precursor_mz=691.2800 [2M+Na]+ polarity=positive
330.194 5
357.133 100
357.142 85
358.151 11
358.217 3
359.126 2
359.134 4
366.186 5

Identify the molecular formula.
C16H22N4O2S
MS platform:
Bruker timsTOF Pro 2
Energy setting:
60 eV
Collision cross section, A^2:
263.3
